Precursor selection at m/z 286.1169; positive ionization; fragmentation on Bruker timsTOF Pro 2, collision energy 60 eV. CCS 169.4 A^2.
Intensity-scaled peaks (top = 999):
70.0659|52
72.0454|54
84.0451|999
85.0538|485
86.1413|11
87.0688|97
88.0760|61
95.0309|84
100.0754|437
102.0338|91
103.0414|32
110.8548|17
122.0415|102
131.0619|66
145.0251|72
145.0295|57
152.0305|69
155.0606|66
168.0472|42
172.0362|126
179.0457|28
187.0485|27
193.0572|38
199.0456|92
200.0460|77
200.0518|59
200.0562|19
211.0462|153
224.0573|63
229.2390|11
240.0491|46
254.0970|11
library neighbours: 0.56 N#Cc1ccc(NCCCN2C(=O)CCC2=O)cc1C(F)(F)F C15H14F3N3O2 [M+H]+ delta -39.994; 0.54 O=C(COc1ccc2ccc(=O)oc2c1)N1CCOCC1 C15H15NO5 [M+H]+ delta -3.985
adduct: [M+H-CH3OH]+
candidate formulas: C14H18F3N3O2 (+2.3 ppm), C13H23ClF3NO2 (-3.5 ppm), C16H25ClFNS (-6.9 ppm); 39 CHNOPSFCl formulas within 10 ppm
formula: C14H18F3N3O2
groups: methoxy; tertiary amine; benzene ring; imidazole; trifluoromethyl
smiles: COC(CN(C)Cc1nc2cc(C(F)(F)F)ccc2[nH]1)OC
name: (2,2-dimethoxyethyl)(methyl){[5-(trifluoromethyl)-1H-1,3-benzodiazol-2-yl]methyl}amine
